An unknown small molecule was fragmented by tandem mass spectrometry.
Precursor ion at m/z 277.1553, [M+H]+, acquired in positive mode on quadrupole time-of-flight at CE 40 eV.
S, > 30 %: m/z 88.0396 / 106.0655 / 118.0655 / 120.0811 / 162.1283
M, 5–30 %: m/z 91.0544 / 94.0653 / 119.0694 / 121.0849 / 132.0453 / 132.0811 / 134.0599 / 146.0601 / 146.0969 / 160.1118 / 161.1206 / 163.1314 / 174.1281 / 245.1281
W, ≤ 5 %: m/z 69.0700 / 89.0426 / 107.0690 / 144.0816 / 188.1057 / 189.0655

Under [M+H]+, neutral M equals 277.1553 - 1.0073 = 276.1480 Da.
Formula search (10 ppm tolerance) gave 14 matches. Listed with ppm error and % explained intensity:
C15H20N2O3 +2.3 ppm, 93%
C13H17FN6 -6.7 ppm, 77%
C8H17FN8O2 +7.9 ppm, 76%
Discriminating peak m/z 88.0396: C15H20N2O3 explains as C3H6NO2+; C13H17FN6 has no candidate.
Best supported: C15H20N2O3, mass error +2.3 ppm, RDBE 7.
Product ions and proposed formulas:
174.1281 C12H16N+, loss of C3H5NO3
162.1283 C11H16N+, loss of C4H5NO3
161.1206 C11H15N+, loss of C4H6NO3
146.0969 C10H12N+, loss of C5H9NO3
146.0601 C9H8NO+, loss of C6H13NO2
120.0811 C8H10N+, loss of C7H11NO3
118.0655 C8H8N+, loss of C7H13NO3
106.0655 C7H8N+, loss of C8H13NO3
88.0396 C3H6NO2+, loss of C12H15NO
For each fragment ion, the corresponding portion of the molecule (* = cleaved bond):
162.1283 *N1CCCC(C)c2ccccc21
161.1206 *N1CCCC(C)c2ccccc21
146.0969 *C1CCCN(*)c2ccccc21
88.0396 *CNC(=O)OC
Candidate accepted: COC(=O)NCC(=O)N1CCCC(C)c2ccccc21, C15H20N2O3.
